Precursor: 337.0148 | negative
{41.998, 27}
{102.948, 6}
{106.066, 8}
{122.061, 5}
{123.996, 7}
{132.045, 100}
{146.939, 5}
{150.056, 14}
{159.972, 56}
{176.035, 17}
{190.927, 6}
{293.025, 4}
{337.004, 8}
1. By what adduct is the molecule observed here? [M-H]-
2. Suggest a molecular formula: C15H12Cl2N2O3
3. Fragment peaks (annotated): 176.035 C9H6NO3-, 159.972 C6H4Cl2N-, 150.056 C8H8NO2-, 132.045 C8H6NO-, 123.996 C6H3ClN-, 122.061 C7H8NO-, 106.066 C7H8N-, 41.998 CNO-
4. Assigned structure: c1c(Cl)ccc(NC(=O)Nc2ccc(CC(=O)O)cc2)c1Cl
5. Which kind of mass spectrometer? Orbitrap ID-X, MSn scans merged into one pseudo-MS2
6. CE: merged NCE 15/20/40/60
